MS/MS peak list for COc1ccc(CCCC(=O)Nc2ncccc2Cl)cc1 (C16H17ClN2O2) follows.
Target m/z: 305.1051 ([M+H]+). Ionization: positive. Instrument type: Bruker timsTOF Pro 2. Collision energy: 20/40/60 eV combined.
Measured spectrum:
-----
93.045, 9%
94.052, 5%
111.995, 10%
121.065, 24%
129.022, 100%
135.081, 5%
144.058, 8%
177.092, 12%
305.106, 27%
-----
Ion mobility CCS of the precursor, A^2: 158.1
